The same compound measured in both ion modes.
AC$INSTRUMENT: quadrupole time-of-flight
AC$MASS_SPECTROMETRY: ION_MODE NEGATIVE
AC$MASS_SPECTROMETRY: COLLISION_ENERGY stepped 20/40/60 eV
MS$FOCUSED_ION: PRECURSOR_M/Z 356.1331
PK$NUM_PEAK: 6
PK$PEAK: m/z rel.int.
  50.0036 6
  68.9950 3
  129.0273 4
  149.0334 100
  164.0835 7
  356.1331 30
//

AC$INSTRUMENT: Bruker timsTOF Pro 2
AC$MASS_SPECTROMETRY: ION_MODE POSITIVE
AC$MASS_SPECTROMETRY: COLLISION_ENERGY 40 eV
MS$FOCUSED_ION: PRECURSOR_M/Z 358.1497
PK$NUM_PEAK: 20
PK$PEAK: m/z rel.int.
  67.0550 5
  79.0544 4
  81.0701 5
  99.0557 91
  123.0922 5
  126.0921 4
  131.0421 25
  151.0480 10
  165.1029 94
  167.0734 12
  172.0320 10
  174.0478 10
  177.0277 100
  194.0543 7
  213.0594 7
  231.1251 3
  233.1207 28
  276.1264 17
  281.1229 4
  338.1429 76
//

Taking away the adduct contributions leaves 357.1404 from 356.1331 as [M-H]-; 357.1424 from 358.1497 as [M+H]+.
Which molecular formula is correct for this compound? C15H18F3N5O2
Annotate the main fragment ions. from the [M-H]- precursor, 149.0334 C5H4F3N2-; 129.0273 C5H3F2N2-; 50.0036 C3N-
Tentative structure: Cc1nnc(CC2CCC(NC(=O)c3cc(C(F)(F)F)nn3C)C2)o1
